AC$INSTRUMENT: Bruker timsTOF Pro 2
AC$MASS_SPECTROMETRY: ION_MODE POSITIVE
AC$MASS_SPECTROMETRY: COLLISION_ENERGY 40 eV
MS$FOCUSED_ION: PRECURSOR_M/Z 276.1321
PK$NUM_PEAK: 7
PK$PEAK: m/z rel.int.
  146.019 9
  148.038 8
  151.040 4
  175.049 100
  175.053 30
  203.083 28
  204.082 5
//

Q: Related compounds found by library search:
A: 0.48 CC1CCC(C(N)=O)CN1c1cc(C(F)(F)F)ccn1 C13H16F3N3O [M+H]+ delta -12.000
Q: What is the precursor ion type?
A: [M+H]+
Q: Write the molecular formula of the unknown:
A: C12H16F3N3O
Q: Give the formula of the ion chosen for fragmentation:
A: C12H17F3N3O+
Q: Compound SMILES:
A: CCNC(=O)CN(CC)c1cc(C(F)(F)F)ccn1
